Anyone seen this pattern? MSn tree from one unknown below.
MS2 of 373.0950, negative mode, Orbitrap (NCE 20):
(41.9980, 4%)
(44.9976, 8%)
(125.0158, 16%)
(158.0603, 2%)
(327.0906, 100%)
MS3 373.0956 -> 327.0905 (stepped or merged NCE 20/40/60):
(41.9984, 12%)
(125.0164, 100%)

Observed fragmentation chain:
C19H18ClN2O4- -(CH2O2)-> C18H16ClN2O2-
So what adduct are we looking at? [M+HCOO]-
Deduce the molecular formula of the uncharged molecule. C18H17ClN2O2
2D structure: O=C(Cc1ccc(Cl)cc1)NC1CC(=O)N(c2ccccc2)C1
